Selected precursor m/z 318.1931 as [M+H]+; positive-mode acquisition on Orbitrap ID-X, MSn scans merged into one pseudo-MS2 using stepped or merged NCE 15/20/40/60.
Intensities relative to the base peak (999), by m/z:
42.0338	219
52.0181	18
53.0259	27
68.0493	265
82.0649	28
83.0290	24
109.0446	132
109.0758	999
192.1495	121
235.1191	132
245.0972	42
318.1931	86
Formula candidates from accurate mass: C16H23N5O2 (+2.0 ppm), C14H28N3O3P (-3.2 ppm), C13H27ClF3N3 (+4.0 ppm); 9 CHNOPSFCl formulas within 5 ppm. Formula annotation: C16H23N5O2. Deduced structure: COc1cnc(OC2CCN(Cc3cn(C)nc3C)CC2)nc1.
